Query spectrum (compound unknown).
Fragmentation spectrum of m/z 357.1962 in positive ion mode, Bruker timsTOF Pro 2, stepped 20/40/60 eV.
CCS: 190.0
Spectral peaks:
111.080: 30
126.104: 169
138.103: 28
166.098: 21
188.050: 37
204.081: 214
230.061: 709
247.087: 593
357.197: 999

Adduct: [M+H]+
Neutral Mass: 356.1882
Fragments: 126.104 C6H12N3+
Formula: C16H28N4O3S
Rdbe: 5
Groups: amide; long alkyl chain
Smiles: CC(C)c1nnc(S(=O)(=O)CC(=O)NC2CCCCCCC2)n1C
